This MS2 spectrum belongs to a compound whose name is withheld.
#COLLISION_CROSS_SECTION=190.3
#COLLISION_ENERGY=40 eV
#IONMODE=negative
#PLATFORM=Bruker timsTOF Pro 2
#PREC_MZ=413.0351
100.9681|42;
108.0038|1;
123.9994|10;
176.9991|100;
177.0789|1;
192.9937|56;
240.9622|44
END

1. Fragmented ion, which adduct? [M-H]-
2. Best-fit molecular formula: C16H13F3N4O2S2
3. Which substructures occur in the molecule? aniline nitrogen, sulfonamide, thioether, benzene ring, trifluoromethyl
4. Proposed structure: O=S(=O)(Nc1cn(Cc2ccccc2)nn1)c1ccc(SC(F)(F)F)cc1
